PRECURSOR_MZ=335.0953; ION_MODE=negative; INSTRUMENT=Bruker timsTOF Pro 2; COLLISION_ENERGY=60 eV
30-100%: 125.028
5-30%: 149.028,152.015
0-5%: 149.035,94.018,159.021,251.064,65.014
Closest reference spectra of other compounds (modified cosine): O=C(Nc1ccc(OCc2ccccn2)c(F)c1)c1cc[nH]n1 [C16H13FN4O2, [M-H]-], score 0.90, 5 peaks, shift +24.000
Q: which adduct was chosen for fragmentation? [M-H]-
What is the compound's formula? C18H13FN4O2
Propose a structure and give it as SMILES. N#Cc1cccc(COc2ccc(NC(=O)c3cc[nH]n3)cc2F)c1
